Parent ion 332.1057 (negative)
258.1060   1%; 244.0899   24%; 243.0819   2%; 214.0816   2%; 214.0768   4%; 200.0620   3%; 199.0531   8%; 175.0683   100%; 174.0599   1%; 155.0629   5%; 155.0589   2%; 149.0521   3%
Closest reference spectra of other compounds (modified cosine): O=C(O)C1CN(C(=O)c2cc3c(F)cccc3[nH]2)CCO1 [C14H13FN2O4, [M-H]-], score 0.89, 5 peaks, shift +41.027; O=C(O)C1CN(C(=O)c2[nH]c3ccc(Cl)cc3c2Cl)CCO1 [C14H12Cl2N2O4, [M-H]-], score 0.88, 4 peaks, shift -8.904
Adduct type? [M-H]-
MolecularFormula: C16H16FN3O4
Peak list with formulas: 244.0899 C13H11FN3O-; 214.0768 C12H9FN3-; 175.0683 C10H8FN2-
Going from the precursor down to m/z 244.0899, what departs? C3H4O3
Output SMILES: Cc1nc2cc(F)cc(C(=O)N3CCOC(C(=O)O)C3)c2nc1C
MS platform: Bruker timsTOF Pro 2
CE: 40 eV
CCS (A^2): 170.4
